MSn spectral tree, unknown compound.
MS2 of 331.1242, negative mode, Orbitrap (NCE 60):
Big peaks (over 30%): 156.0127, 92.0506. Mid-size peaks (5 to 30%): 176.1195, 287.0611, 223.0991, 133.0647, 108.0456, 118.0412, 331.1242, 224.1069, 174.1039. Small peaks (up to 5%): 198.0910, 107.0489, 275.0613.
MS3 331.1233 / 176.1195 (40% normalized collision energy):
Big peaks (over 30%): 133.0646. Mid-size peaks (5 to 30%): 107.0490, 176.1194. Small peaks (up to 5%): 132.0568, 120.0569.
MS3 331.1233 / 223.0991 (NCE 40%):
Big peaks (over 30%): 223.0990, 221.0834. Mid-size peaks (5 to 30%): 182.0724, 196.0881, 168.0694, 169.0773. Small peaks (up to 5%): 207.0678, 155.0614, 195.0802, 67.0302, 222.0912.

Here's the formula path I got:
C16H19N4O2S-, minus C6H5NO2S gives C10H14N3-
1. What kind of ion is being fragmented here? [M-H]-
2. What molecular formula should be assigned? C16H20N4O2S
3. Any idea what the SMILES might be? Cc1ccc(S(=O)(=O)Nc2ccc(N3CCCCC3)nc2)cn1
